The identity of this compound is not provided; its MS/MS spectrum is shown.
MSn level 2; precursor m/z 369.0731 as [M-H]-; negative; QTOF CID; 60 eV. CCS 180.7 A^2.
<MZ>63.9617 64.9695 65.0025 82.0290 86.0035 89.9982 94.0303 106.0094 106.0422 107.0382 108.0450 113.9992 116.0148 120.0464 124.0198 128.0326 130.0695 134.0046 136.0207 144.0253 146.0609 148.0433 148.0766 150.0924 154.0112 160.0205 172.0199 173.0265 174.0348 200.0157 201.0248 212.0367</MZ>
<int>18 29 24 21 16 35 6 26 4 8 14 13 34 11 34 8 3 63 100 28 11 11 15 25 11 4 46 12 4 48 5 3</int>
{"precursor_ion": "C16H15F2N2O4S-", "formula": "C16H16F2N2O4S", "smiles": "O=C(Nc1ccc(F)cc1F)c1ccc(S(=O)(=O)N2CCCCC2)o1"}
